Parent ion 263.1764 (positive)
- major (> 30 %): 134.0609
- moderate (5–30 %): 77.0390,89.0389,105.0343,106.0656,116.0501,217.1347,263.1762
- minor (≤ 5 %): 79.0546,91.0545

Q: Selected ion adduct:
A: [M+H]+
Q: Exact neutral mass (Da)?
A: 262.1681
Q: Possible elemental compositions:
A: C14H27ClO2 (-3.2 ppm), C15H22N2O2 (+3.8 ppm), C12H26N2O2S (-9.1 ppm), C8H19FN8O (+9.7 ppm); 8 CHNOPSFCl formulas within 10 ppm
Q: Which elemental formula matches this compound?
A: C15H22N2O2
Q: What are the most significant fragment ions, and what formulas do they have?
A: 217.1347 C13H17N2O+; 134.0609 C8H8NO+; 106.0656 C7H8N+; 105.0343 C7H5O+; 89.0389 C7H5+
Q: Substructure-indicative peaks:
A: 105.0343 = benzoyl, 77.0390 = phenyl
Q: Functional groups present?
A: amide; primary amine; benzene ring; piperidine
Q: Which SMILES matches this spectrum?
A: c1(C(=O)N2CCCC(OCC)C2)ccc(CN)cc1
Q: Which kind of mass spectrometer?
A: Bruker timsTOF Pro 2
Q: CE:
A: 20/40/60 eV combined
Q: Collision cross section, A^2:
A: 161.9
